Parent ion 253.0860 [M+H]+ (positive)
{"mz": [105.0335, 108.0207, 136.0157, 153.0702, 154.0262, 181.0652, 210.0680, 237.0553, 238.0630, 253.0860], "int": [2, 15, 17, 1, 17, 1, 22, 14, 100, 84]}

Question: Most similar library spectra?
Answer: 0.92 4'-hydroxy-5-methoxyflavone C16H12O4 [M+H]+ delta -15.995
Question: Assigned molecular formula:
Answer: C16H12O3
Question: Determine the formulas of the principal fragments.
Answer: 238.0630 C15H10O3+; 237.0553 C15H9O3+; 210.0680 C14H10O2+
Question: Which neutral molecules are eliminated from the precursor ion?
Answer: CH3 (a methyl radical) to 238.0630
Question: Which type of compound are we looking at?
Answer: O-methylated flavonoids
Question: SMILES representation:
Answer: COc1cccc2oc(-c3ccccc3)cc(=O)c12
Question: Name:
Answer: 5-Methoxyflavone
Question: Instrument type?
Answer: Orbitrap ID-X
Question: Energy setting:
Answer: NCE 20/45/60 merged
